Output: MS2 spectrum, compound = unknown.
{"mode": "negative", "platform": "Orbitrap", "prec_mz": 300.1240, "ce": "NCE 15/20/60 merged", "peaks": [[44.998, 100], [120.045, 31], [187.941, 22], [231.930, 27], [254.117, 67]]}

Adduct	[M+HCOO]-
Precursor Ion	C17H18NO4-
Fragments	120.045 C7H6NO-
Formula	C16H17NO2
Name	N-benzoylphenylalaninol
Smiles	O=C(NC(CO)Cc1ccccc1)c1ccccc1
